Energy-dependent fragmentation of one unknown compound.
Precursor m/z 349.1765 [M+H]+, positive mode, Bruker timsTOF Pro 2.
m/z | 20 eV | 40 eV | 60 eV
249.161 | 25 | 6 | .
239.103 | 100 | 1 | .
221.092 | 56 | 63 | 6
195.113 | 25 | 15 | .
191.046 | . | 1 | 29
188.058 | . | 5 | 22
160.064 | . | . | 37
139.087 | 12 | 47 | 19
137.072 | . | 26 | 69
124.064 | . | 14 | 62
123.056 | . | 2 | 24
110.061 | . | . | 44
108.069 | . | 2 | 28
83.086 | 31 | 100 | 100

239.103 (C11H15N2O4+) dominates at low energy and 83.086 (C6H11+) at high energy.
- Fragment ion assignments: 249.161 C14H21N2O2+; 239.103 C11H15N2O4+; 221.092 C11H13N2O3+; 195.113 C10H15N2O2+; 191.046 C9H7N2O3+; 188.058 C10H8N2O2+; 160.064 C9H8N2O+; 139.087 C7H11N2O+
- Proposed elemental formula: C18H24N2O5
- SMILES: CC(C(=O)O)C(=O)Nc1ccc(OC)c(NC(=O)C2CCCCC2)c1
